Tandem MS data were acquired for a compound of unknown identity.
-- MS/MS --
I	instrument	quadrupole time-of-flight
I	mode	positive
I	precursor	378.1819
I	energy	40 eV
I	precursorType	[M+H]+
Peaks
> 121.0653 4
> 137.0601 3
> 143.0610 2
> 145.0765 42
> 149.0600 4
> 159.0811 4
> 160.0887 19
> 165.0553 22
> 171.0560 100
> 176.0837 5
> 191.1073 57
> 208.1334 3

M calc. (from [M+H]+): 378.1819 - 1.0073 = 377.1746 Da
Candidates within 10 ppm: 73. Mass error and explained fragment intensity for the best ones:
C15H23N9OS 0.0 ppm, 64%
C19H24FN3O4 -1.2 ppm, 99%
C22H23N3O3 +1.8 ppm, 99%
C17H24ClN7O +4.1 ppm, 66%
C16H24N7O2P +4.5 ppm, 92%
Equal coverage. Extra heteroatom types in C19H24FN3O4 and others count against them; C22H23N3O3 stands (+1.8 ppm, RDBE 13).
Peak-by-peak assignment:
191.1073 C12H15O2+, loss of C10H9N3O
171.0560 C10H7N2O+, loss of C12H17NO2
160.0887 C9H10N3+, loss of C13H14O3
149.0600 C9H9O2+, loss of C13H15N3O
145.0765 C9H9N2+, loss of C13H15NO3
Observed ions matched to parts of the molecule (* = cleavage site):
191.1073 *CCCC(*)c1ccc(OC)c(OC)c1
171.0560 *C(=O)Nc1cccc2cccnc12
149.0600 *C(*)c1ccc(OC)c(OC)c1
145.0765 *Nc1cccc2cccnc12
Pretty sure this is 2-(3,4-dimethoxyphenyl)-N-(quinolin-8-yl)pyrrolidine-1-carboxamide, C22H23N3O3, SMILES COc1ccc(C2CCCN2C(=O)Nc2cccc3cccnc23)cc1OC.
